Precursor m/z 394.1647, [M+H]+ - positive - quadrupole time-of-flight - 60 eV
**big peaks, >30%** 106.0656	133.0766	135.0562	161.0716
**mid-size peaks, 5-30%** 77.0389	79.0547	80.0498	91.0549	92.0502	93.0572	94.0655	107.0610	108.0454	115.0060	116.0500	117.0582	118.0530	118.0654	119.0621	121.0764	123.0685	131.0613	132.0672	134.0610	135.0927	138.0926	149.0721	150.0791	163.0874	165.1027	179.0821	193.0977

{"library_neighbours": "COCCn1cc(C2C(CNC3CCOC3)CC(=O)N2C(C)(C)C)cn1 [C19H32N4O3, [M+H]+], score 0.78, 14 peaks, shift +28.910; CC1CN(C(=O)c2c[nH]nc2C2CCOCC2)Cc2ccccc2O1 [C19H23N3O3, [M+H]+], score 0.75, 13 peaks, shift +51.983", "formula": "C18H24ClN5O3", "fragments": "161.0716 C9H9N2O+, 135.0562 C7H7N2O+, 133.0766 C8H9N2+", "groups": "amide; methoxy; pyrazole; aryl chloride", "smiles": "COCCn1nc2c(c1C(=O)N1CC(n3cc(Cl)cn3)C1)CC(C)OC2C"}
